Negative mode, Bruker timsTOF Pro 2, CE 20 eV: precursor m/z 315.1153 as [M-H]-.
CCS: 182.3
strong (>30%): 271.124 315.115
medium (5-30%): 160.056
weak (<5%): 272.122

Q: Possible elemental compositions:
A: C17H17FN2O3 (+0.8 ppm), C12H18ClFN6O (+3.5 ppm), C15H16F4N2O (+8.5 ppm); 54 CHNOPSFCl formulas within 10 ppm
Q: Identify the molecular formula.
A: C17H17FN2O3
Q: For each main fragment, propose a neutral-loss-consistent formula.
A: 271.124 C16H16FN2O-, 160.056 C10H7FN-
Q: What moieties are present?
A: carboxylic acid; amide; benzene ring; pyridine; piperidine; aryl fluoride
Q: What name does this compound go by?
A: 1-(7-fluoro-2-methylquinoline-3-carbonyl)piperidine-3-carboxylic acid
Q: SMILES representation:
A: Cc1nc2cc(F)ccc2cc1C(=O)N1CCCC(C(=O)O)C1
